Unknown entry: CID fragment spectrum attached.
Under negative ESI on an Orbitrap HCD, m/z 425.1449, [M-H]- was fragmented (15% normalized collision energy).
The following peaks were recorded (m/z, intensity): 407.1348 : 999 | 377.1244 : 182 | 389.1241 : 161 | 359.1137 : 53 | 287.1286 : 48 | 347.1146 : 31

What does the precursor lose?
H2O (water) to 407.1348; H4O2 (two waters) to 389.1241
Based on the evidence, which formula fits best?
C20H26O10
Functional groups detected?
lactone, ketone, alcohol
Structure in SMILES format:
CC1=CC(=O)C(O)C2(C)C1CC1OC(=O)C(O)C3(O)C4(CO)OCC13C2C(O)C4O
Name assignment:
yadanziolide A
